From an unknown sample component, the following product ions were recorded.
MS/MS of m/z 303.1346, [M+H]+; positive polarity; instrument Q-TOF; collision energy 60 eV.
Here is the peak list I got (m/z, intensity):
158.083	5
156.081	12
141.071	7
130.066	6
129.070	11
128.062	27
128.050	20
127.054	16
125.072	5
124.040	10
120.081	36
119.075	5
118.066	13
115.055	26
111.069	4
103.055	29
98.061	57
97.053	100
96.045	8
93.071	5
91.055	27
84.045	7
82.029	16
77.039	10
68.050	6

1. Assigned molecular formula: C16H18N2O4
2. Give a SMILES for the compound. COC(=O)C(Cc1ccccc1)NC(=O)c1oc(C)nc1C
